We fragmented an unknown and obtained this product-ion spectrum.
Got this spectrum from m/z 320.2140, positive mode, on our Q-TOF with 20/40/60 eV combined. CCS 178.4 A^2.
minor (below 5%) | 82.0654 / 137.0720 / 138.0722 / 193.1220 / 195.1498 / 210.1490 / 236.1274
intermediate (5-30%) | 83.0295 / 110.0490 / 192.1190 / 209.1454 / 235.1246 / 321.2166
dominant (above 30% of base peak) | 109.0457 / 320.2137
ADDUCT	[M+H]+
NEUTRAL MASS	319.2060
FORMULA	C18H26FN3O
RDBE	7
GROUPS	tertiary amine; urea; benzene ring; piperidine; aryl fluoride
SMILES	O=C(NCCC1CC1)NC1CCN(Cc2ccccc2F)CC1
